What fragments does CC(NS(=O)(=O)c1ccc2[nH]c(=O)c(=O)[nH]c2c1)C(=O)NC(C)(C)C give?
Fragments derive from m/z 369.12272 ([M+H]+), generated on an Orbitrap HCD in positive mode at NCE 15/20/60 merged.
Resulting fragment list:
# abundant [>30%]
268.03851 [C10H10N3O4S+]; 313.05994 [C11H13N4O5S+]
# less abundant [5-30%]
57.06976 [C4H9+]; 105.04466; 133.03963 [C7H5N2O+]; 149.03450; 161.03462 [C8H5N2O2+]; 162.04237 [C8H6N2O2+]; 177.02960; 179.04520; 189.04083; 224.99675 [C8H5N2O4S+]
